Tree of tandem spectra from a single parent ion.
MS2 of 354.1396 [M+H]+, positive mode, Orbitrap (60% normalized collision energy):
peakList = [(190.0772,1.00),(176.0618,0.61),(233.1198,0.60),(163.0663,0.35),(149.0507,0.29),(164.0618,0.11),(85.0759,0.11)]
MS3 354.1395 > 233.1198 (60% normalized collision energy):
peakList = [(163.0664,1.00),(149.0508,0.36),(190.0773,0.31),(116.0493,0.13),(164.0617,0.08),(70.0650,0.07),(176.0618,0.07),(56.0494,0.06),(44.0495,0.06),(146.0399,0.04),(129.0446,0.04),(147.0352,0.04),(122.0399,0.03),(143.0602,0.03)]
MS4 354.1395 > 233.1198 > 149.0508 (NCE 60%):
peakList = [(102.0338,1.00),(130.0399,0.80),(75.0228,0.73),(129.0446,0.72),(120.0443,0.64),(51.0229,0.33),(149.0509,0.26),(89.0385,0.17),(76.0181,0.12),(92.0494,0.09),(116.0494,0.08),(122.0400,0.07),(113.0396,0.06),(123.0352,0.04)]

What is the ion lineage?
C15H21FN5O2S+ -(C3H7NO2S)-> C12H14FN4+ -(C4H8N2)-> C8H6FN2+
1. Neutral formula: C15H20FN5O2S
2. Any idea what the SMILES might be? CC(C)NS(=O)(=O)N1CCN(c2ncnc3c(F)cccc23)CC1
